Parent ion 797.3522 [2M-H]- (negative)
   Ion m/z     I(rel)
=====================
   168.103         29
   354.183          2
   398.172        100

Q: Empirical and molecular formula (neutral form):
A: C21H25N3O5
Q: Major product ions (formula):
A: 398.172 C21H24N3O5-; 168.103 C9H14NO2-
Q: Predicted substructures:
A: carboxylic acid; amide; methoxy; benzene ring; pyrrolidine
Q: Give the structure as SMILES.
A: COc1ccc(-c2noc(CCC(=O)N3C(C(=O)O)CC4CCCCC43)n2)cc1
Q: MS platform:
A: Bruker timsTOF Pro 2
Q: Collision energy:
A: 20/40/60 eV combined
Q: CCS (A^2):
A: 271.6
